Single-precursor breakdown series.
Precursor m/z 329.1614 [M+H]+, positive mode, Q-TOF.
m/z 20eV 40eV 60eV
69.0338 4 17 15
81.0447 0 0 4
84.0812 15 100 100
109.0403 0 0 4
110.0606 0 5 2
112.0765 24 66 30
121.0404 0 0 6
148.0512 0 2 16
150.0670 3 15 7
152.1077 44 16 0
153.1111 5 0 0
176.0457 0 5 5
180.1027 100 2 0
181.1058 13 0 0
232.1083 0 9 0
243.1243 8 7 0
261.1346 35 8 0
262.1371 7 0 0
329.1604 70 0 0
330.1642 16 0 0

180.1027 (C10H14NO2+) rules the low-energy spectrum, and 84.0812 (C5H10N+) rules the high-energy one.
1. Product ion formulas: 261.1346 C13H17N4O2+, 180.1027 C10H14NO2+, 152.1077 C9H14NO+, 150.0670 C7H8N3O+, 148.0512 C7H6N3O+, 112.0765 C6H10NO+, 84.0812 C5H10N+, 69.0338 C4H5O+
2. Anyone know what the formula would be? C17H20N4O3
3. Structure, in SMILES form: Cc1noc2ncc(NC(=O)C3CCCN(C(=O)C4CC4)C3)cc12
4. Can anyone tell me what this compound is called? 1-cyclopropanecarbonyl-N-{3-methyl-[1,2]oxazolo[5,4-b]pyridin-5-yl}piperidine-3-carboxamide
